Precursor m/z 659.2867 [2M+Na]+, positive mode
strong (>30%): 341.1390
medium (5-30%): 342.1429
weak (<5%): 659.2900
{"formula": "C16H19FN4O2", "instrument": "Bruker timsTOF Pro 2", "collision_energy": "stepped 20/40/60 eV", "ccs": "272.9"}
